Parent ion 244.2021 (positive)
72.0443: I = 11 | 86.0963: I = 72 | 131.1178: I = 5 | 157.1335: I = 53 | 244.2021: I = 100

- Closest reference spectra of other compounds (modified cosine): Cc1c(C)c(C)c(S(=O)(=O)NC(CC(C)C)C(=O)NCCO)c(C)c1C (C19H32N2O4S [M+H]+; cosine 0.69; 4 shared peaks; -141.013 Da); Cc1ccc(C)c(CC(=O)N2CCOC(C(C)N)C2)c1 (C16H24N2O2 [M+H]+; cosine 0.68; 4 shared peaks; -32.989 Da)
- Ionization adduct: [M+H]+
- Top-ranked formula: C12H25N3O2
- From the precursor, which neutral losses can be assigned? C4H9NO (morpholine) to 157.1335
- Structure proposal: CCC(C)C(N)C(=O)NCCN1CCOCC1
- Which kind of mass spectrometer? Orbitrap ID-X
- Collision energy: NCE 20%
